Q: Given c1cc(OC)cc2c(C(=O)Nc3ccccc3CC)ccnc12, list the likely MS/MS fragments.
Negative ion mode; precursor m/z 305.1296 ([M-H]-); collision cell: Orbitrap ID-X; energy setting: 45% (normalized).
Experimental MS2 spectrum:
128.0500 99 [C9H6N-], 130.0655 15 [C9H8N-], 143.0369 15 [C9H5NO-], 144.0447 14 [C9H6NO-], 158.0604 100 [C10H8NO-]
